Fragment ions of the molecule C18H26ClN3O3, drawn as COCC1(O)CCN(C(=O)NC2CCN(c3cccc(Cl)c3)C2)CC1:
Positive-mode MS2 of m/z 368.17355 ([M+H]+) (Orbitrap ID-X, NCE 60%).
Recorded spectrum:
96.08047 (100), 180.05748 (56), 67.05391 (15), 138.01036 (14), 79.05392 (12), 178.04204 (10), 81.05699 (10), 223.06375 (9), 68.04916 (9), 94.06480 (7), 69.06959 (6), 159.04141 (5), 195.03212 (5), 128.10663 (4), 99.08016 (4), 123.01839 (3)
